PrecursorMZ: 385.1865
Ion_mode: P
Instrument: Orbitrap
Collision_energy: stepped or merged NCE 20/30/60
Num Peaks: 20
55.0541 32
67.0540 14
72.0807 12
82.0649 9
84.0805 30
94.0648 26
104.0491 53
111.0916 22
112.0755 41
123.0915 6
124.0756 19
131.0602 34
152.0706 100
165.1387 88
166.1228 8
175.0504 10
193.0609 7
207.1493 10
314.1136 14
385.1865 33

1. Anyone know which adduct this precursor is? [M+H]+
2. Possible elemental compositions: C20H32O3S2 (-0.2 ppm), C14H25N8O3P (+1.3 ppm), C20H24N4O4 (-1.4 ppm), C15H24F4N4O3 (+2.0 ppm); 42 CHNOPSFCl formulas within 5 ppm
3. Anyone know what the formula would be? C20H24N4O4
4. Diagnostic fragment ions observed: 84.0805 = tetrahydropyridinium (piperidine type)
5. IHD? 11
6. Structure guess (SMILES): O=C(NCC1CC1)C1CCCN(C(=O)Cn2nc(-c3ccccc3)oc2=O)C1
